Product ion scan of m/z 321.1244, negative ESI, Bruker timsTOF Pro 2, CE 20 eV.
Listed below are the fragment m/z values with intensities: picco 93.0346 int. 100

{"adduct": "[M-H]-", "formula": "C19H18N2O3", "fragments": "93.0346 C6H5O-", "smiles": "Cc1nc(C)c(C(=O)Nc2ccc(COc3ccccc3)cc2)o1"}
